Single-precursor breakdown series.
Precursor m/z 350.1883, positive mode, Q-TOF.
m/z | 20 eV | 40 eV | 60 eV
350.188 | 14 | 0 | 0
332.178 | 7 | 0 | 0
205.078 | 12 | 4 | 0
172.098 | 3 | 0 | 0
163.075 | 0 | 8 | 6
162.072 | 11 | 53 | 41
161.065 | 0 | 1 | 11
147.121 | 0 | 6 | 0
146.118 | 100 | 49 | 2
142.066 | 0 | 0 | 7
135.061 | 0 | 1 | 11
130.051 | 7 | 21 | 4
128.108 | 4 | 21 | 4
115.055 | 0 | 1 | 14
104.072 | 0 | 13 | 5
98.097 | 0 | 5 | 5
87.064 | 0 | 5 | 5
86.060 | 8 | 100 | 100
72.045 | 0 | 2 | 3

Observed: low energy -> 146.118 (C7H16NO2+) base peak; high energy -> 86.060 (C4H8NO+) base peak.
Selected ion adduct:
[M+H]+
Q: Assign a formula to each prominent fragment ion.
205.078 C11H10FN2O+, 162.072 C10H9FN+, 161.065 C10H8FN+, 146.118 C7H16NO2+, 128.108 C7H14NO+, 86.060 C4H8NO+
State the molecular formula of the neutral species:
C18H24FN3O3
Give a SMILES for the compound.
CC(O)CC1COCCN1C(=O)NCCc1c[nH]c2cc(F)ccc12
